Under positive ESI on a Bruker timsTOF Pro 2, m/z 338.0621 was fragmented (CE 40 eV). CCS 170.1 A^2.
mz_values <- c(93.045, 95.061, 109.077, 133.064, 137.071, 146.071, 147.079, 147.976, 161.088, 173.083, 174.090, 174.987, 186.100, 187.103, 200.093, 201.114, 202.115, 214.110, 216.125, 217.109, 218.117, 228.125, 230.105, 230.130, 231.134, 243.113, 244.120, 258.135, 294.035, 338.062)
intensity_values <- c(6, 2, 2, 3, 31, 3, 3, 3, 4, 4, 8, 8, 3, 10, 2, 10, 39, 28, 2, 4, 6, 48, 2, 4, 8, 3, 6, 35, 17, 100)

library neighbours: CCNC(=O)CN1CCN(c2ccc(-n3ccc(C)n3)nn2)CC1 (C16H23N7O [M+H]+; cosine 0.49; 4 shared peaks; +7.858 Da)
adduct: [M+H]+
neutral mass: 337.0538
formula: C13H16BrN5O
precursor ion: C13H17BrN5O+
fragments: 294.035 C11H13BrN5+, 258.135 C13H16N5O+, 244.120 C12H14N5O+, 228.125 C12H14N5+, 214.110 C11H12N5+, 174.987 C5H8BrN2+, 173.083 C9H9N4+, 93.045 C5H5N2+
smiles: Cc1nn(-c2cc(N3CCOCC3)ncn2)c(C)c1Br
name: 4-[6-(4-bromo-3,5-dimethyl-1H-pyrazol-1-yl)pyrimidin-4-yl]morpholine
